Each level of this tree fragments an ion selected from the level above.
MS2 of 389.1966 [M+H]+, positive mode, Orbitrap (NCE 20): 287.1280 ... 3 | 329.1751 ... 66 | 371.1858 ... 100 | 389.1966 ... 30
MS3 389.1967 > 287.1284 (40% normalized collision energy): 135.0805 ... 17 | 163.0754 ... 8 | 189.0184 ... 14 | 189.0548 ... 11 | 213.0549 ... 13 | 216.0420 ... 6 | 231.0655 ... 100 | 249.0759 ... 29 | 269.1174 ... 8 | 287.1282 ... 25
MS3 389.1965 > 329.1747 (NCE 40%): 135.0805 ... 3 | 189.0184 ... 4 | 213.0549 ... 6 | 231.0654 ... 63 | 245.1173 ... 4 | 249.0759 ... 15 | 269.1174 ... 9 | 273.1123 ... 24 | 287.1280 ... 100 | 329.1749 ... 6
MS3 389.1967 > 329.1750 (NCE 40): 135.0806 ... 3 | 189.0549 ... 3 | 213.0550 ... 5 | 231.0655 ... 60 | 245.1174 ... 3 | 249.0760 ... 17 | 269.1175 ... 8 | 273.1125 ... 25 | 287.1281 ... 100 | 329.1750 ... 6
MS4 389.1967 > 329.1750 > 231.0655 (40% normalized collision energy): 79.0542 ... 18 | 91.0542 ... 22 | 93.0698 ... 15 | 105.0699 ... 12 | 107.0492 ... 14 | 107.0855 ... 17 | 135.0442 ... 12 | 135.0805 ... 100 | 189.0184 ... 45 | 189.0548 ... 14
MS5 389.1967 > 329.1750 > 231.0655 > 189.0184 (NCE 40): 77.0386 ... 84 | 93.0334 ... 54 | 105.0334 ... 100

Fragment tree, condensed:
C22H29O6+ -(C5H10O2)-> C17H19O4+
C22H29O6+ -(C2H4O2)-> C20H25O4+ -(C7H14)-> C13H11O4+ -(C3H6)-> C10H5O4+
{"formula": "C22H28O6", "smiles": "CCCC(CC(=O)O)c1c(O)c2c(c3c1OC(C)(C)C=C3)OC(C)C(C)C2=O", "name": "Calolongic acid", "main_genus": "Calophyllum"}
